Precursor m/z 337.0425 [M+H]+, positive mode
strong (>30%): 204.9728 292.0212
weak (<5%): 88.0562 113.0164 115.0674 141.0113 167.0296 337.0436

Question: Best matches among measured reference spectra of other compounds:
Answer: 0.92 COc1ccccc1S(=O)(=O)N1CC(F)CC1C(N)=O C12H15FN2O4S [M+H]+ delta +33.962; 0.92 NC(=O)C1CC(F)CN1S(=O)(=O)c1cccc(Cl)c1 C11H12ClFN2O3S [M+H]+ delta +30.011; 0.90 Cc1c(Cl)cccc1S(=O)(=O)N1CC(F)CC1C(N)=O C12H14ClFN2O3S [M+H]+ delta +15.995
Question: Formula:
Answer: C12H14ClFN2O4S
Question: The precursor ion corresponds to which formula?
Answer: C12H15ClFN2O4S+
Question: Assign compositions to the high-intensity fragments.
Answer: 292.0212 C11H12ClFNO3S+
Question: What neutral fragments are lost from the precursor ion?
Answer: CH3NO (formamide (or NH3 + CO)) to 292.0212
Question: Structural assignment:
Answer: COc1ccc(Cl)cc1S(=O)(=O)N1CC(F)CC1C(N)=O
Question: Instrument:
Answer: Bruker timsTOF Pro 2
Question: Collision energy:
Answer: 20 eV
Question: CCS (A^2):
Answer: 166.1
